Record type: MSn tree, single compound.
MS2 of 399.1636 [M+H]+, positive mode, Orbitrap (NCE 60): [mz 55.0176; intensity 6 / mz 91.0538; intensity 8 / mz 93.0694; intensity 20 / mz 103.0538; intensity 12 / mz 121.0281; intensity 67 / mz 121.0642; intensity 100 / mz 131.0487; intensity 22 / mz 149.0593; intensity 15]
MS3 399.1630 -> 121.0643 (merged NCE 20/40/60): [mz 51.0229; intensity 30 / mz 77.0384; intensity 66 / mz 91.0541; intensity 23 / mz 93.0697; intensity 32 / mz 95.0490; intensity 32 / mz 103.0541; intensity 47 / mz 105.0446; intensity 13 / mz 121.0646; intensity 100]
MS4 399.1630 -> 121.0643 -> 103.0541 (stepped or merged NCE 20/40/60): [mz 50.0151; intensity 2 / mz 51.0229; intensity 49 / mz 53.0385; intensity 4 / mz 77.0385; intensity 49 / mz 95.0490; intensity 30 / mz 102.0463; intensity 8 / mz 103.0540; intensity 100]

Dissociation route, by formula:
C18H22F3N4O3+ -(C10H13F3N4O2)-> C8H9O+ -(H2O)-> C8H7+
Empirical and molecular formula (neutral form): C18H21F3N4O3
Connectivity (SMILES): CCOc1ccccc1C(=O)N1CCC(n2nc(C(F)(F)F)n(C)c2=O)CC1
